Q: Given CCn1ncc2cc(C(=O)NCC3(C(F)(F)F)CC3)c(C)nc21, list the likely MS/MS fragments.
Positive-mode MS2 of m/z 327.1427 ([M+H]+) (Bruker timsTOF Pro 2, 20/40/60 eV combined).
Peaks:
  m/z (Th)  intensity annotation
--------------------------------
  105.0460         10
  132.0567         22
  133.0642          3
  160.0516         15   C8H6N3O+
  160.0879         18
  188.0828         32 C10H10N3O+
  299.1127          5 C13H14F3N4O+
  327.1450        100 C15H18F3N4O+
